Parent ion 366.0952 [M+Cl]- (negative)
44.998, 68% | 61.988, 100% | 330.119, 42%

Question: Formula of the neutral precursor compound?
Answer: C13H16F3N5O2
Question: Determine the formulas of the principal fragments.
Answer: 330.119 C13H15F3N5O2-
Question: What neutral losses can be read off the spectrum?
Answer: ClH (hydrogen chloride) to 330.119
Question: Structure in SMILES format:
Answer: COC(C(=O)NCc1cc(C(F)(F)F)nn1C)c1cnn(C)c1
Question: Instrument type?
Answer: Orbitrap ID-X
Question: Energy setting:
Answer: NCE 15/20/60 merged
